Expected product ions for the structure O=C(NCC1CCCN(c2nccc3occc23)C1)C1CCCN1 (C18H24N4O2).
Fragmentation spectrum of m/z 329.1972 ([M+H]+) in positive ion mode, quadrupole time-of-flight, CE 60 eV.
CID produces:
70.065; 785
118.029; 156
135.056; 104
147.055; 289
161.071; 1000
173.072; 110
187.087; 133
215.118; 133
